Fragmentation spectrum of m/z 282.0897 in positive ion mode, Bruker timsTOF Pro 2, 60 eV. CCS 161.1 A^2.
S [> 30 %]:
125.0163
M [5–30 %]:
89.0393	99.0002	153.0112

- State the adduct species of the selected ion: [M+H]+
- So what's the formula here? C14H16ClNO3
- Rings/DBs: 7
- What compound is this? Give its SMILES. Cc1cc(Cl)ccc1C(=O)N1CCCC1CC(=O)O
